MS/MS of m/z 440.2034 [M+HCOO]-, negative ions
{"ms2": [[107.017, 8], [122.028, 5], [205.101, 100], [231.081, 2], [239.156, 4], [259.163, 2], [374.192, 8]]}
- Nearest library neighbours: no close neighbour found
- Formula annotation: C17H31F2N3O3S
- Best-matching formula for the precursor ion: C18H32F2N3O5S-
- Assigned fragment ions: 374.192 C17H29FN3O3S-, 205.101 C8H17N2O2S-, 122.028 C3H8NO2S-, 107.017 C3H7O2S-
- Structure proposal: CCCS(=O)(=O)N1CCC(NC(=O)NC(C)C2CCC(F)(F)CC2)CC1
- Instrument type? Bruker timsTOF Pro 2
- CE: 40 eV
- CCS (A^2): 203.3
